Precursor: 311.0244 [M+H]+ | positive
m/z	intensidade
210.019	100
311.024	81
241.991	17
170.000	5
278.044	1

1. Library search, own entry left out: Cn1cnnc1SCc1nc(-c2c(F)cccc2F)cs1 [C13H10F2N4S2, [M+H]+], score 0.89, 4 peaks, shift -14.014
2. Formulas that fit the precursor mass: C7H10ClF3N2O6 (-2.7 ppm), C11H5ClF2N6O (-3.3 ppm), C12H8F2N4S2 (+4.1 ppm), C10H6N4O8 (-4.6 ppm); 94 CHNOPSFCl formulas within 10 ppm
3. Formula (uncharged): C12H8F2N4S2
4. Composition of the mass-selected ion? C12H9F2N4S2+
5. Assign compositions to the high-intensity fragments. 241.991 C10H6F2NS2+, 210.019 C10H6F2NS+
6. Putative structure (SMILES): Fc1cccc(F)c1-c1csc(CSc2nnc[nH]2)n1
7. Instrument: Bruker timsTOF Pro 2
8. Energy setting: 20 eV
